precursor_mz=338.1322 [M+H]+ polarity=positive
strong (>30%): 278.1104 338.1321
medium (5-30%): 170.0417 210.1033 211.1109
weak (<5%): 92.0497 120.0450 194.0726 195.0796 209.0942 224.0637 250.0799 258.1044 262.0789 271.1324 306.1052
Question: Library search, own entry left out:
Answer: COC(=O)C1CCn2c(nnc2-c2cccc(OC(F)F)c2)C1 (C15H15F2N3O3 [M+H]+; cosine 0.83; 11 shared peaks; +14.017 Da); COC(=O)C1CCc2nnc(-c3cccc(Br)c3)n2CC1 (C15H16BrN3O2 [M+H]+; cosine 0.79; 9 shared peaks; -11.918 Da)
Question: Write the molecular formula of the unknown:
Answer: C16H17F2N3O3
Question: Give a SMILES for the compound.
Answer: COC(=O)C1CCc2nnc(-c3cccc(OC(F)F)c3)n2CC1
Question: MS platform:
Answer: Bruker timsTOF Pro 2
Question: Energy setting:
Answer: 20/40/60 eV combined
